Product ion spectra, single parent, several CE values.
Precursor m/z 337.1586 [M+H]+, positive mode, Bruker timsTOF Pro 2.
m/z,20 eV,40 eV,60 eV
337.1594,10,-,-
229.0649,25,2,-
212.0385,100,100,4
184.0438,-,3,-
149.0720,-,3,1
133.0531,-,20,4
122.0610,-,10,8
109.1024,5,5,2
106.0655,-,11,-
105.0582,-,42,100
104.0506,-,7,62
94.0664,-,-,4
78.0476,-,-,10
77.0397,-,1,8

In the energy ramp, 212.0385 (C9H10NO3S+) starts as the base peak and 105.0582 (C7H7N+) ends as it.
Annotate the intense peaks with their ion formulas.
212.0385 C9H10NO3S+; 133.0531 C8H7NO+; 106.0655 C7H8N+; 105.0582 C7H7N+; 104.0506 C7H6N+
What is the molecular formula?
C17H24N2O3S
Any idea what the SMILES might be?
c1(NS(C)(=O)=O)cc(C(=O)NC2CC23CCCCC3)ccc1C
